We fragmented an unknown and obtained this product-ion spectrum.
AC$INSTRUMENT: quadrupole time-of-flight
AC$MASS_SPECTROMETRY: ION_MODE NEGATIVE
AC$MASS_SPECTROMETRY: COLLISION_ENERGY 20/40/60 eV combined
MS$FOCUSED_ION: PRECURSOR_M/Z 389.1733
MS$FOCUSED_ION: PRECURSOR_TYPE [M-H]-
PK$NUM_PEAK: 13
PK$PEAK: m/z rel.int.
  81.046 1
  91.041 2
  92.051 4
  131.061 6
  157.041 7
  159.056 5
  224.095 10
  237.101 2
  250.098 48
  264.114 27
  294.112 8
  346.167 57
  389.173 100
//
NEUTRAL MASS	390.1804
PRECURSOR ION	C21H21N6O2-
FRAGMENTS	346.167 C20H20N5O-, 294.112 C16H14N4O2-, 264.114 C16H14N3O-, 250.098 C15H12N3O-, 159.056 C9H7N2O-, 157.041 C9H5N2O-, 131.061 C8H7N2-, 92.051 C6H6N-
NEUTRAL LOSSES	CHNO (isocyanic acid) to 346.167
FORMULA	C21H22N6O2
RDBE	14
GROUPS	amide; aniline nitrogen; urea; benzene ring; imidazole
SMILES	Cn1ccnc1CNc1ccc(C(=O)Nc2ccc3c(c2)N(C(N)=O)CC3)cc1
NAME	6-(4-{[(1-methyl-1H-imidazol-2-yl)methyl]amino}benzamido)-2,3-dihydro-1H-indole-1-carboxamide
